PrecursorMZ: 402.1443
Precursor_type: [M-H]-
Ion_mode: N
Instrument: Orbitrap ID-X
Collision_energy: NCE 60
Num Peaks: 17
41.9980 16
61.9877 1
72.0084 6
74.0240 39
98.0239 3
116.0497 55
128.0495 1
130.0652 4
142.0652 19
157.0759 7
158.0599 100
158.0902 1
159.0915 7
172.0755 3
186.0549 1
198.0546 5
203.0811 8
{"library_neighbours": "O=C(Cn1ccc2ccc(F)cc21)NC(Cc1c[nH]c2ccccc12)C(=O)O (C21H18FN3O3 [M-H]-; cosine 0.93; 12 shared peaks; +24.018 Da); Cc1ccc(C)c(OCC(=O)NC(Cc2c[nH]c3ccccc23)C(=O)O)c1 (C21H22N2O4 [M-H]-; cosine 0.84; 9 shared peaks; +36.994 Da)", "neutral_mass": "403.1532", "formula": "C23H21N3O4", "precursor_ion": "C23H20N3O4-", "class": "Organic acids and derivatives / Carboxylic acids and derivatives", "groups": "carboxylic acid; amide; benzene ring; pyridine; indole", "smiles": "Cc1cc(=O)n(CC(=O)NC(Cc2c[nH]c3ccccc23)C(=O)O)c2ccccc12"}
